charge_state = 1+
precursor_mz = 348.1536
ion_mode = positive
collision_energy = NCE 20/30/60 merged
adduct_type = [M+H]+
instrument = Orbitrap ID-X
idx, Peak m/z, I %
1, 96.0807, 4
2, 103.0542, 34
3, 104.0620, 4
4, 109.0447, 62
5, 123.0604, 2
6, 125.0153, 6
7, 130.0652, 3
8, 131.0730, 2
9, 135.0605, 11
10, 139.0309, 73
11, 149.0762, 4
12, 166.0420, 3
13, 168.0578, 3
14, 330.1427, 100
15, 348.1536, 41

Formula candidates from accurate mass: C10H18FN9O4 (-0.7 ppm), C11H22N7O4P (-2.2 ppm), C13H25F3NO4P (-2.9 ppm), C20H23ClFNO (+3.2 ppm), C20H26ClNS (-3.2 ppm); 27 CHNOPSFCl formulas within 5 ppm. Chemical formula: C20H23ClFNO. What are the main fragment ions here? 330.1427 C20H22ClFN+; 139.0309 C8H8Cl+; 135.0605 C9H8F+; 109.0447 C7H6F+; 103.0542 C8H7+. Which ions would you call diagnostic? 125.0153 = chlorobenzyl, 109.0447 = fluorobenzyl. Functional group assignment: alcohol, tertiary amine, benzene ring, piperidine, aryl fluoride, aryl chloride. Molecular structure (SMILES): OC(CN1CCC(Cc2ccc(F)cc2)CC1)c1ccc(Cl)cc1. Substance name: Eliprodil.
